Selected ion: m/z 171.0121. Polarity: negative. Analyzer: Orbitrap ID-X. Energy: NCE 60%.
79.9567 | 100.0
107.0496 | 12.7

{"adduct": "[M-H]-", "neutral_mass": "172.0194", "candidate_formulas": "C7H8O3S (-0.2 ppm), C5H10F2S2 (+1.0 ppm), C5H2F2N4O (-1.7 ppm)", "formula": "C7H8O3S", "fragments": "79.9567 O3S-", "diagnostic_ions": "79.9567 = SO3 radical anion", "rdbe": "4", "class": "Benzenoids > Benzene and substituted derivatives > Benzenesulfonic acids and derivatives", "groups": "sulfonic acid; benzene ring", "name": "P-toluenesulfonic acid", "smiles": "O=S(=O)(O)c1ccc(C)cc1"}
